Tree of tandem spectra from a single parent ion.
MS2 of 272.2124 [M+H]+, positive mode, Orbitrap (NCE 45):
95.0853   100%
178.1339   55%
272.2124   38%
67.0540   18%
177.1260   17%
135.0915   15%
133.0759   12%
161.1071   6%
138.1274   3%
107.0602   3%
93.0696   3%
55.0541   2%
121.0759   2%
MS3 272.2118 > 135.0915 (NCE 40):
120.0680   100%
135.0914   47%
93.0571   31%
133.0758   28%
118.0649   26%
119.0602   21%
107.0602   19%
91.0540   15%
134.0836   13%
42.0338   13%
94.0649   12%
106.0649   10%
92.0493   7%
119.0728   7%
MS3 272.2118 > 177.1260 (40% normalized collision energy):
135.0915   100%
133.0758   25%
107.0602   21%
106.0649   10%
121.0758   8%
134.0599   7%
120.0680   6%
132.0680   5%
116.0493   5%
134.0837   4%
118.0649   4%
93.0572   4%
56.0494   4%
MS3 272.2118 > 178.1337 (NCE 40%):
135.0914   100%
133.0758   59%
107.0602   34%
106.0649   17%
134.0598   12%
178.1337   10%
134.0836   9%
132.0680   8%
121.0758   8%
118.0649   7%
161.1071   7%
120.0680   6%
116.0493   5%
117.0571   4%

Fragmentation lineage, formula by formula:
C17H26N3+ -(C9H15N)-> C8H11N2+
C17H26N3+ -(C7H11)-> C10H15N3+
C17H26N3+ -(C7H10)-> C10H16N3+
Question: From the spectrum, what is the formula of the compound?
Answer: C17H25N3
Question: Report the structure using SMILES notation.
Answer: Nc1ccc(N2CCN(C3CC4CCC3C4)CC2)cc1
